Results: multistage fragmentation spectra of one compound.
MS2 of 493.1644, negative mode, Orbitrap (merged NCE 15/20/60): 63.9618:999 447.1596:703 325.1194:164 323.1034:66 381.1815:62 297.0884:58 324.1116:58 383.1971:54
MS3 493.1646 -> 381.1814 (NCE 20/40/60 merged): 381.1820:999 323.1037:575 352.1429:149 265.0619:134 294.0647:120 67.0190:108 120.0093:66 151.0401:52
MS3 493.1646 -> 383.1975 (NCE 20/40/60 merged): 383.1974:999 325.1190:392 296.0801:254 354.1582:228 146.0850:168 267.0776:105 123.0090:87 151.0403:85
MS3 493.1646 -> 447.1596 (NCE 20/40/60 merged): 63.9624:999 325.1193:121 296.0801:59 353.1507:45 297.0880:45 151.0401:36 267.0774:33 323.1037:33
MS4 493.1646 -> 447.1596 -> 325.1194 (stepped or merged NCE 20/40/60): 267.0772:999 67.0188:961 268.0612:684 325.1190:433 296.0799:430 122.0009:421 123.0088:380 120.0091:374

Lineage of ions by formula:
C23H29N2O8S- -(CH4O4S)-> C22H25N2O4-
C23H29N2O8S- -(CH2O4S)-> C22H27N2O4-
C23H29N2O8S- -(CH2O2)-> C22H27N2O6S- -(C4H10O2S)-> C18H17N2O4-
{"adduct": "[M+HCOO]-", "formula": "C22H28N2O6S", "smiles": "CCOc1cc(C(=O)Nc2ccc(N3CCCS3(=O)=O)cc2)cc(OCC)c1OCC"}
